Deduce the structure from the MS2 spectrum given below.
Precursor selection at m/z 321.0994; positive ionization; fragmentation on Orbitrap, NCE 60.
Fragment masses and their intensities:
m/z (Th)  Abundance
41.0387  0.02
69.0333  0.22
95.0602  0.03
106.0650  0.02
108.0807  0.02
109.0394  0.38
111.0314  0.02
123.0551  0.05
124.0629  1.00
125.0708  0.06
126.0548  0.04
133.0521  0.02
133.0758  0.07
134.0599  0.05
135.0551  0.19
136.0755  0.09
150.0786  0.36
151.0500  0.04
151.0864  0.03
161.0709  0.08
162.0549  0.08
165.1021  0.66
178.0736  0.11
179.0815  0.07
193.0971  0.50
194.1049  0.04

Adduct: [M+H]+
Neutral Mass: 320.0928
Formula: C16H17ClN2O3
Rdbe: 9
Smiles: c1cc(OC(C)(C)C(=O)Nc2ccc(OC)nc2)ccc1Cl
